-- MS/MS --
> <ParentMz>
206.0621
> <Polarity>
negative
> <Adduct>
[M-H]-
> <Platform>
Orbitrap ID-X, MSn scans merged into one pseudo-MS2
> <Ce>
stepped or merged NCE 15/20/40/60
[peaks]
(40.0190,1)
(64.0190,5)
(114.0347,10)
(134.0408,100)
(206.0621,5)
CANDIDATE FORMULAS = C11H10FNO2 (-0.9 ppm), C6H11ClFN5 (+3.3 ppm), C14H9NO (+4.6 ppm)
FORMULA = C11H10FNO2
SMILES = O=C(O)CCn1ccc2ccc(F)cc21
